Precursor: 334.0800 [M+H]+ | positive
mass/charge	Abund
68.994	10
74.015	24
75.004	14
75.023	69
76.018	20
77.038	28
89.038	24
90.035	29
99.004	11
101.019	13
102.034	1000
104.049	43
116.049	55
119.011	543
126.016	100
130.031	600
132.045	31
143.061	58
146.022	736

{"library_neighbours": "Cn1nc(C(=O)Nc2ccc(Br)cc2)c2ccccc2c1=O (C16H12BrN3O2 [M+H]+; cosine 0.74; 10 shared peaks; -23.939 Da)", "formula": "C16H10F3N3O2", "groups": "amide; benzene ring; aryl fluoride", "smiles": "Cn1nc(C(=O)Nc2ccc(F)c(F)c2F)c2ccccc2c1=O", "name": "3-methyl-4-oxo-N-(2,3,4-trifluorophenyl)-3,4-dihydrophthalazine-1-carboxamide", "instrument": "Bruker timsTOF Pro 2", "collision_energy": "60 eV", "ccs": "173.1"}
